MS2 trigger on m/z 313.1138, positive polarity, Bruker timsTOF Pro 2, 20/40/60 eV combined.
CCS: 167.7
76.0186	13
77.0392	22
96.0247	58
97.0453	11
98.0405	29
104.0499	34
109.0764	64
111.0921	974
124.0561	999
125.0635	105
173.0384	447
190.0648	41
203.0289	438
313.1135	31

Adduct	[M+H]+
Candidate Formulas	C13H17FN4O2S (+2.9 ppm), C13H26ClO2PS (-4.6 ppm), C11H19F2N2O4P (+4.7 ppm), C10H18F6N2S (-9.5 ppm); 50 CHNOPSFCl formulas within 10 ppm
Formula	C13H17FN4O2S
Smiles	Cc1nn(C)c(C)c1S(=O)(=O)NC(C)c1ncccc1F
